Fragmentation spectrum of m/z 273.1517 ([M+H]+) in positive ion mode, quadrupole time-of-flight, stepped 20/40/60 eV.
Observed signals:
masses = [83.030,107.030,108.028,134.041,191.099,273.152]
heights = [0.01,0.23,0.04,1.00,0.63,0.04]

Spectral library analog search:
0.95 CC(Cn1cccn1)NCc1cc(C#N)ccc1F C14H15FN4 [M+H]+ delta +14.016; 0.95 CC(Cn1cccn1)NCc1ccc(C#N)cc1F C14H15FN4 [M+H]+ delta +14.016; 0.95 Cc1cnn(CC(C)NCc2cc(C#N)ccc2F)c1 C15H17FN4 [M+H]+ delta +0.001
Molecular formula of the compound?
C15H17FN4
Label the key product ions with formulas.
191.099 C11H12FN2+, 134.041 C8H5FN+, 107.030 C7H4F+
Suggested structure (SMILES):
Cc1cnn(CC(C)NCc2ccc(C#N)cc2F)c1
